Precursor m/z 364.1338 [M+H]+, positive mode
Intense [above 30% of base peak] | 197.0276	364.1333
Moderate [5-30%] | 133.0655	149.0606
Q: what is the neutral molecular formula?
C17H21N3O4S
Which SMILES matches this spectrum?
CC1Cc2cc(S(=O)(=O)Nc3nnc(CC4CCCC4)o3)ccc2O1
Any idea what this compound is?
N-[5-(cyclopentylmethyl)-1,3,4-oxadiazol-2-yl]-2-methyl-2,3-dihydro-1-benzofuran-5-sulfonamide
Instrument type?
Bruker timsTOF Pro 2
CE:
20 eV
CCS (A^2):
192.4
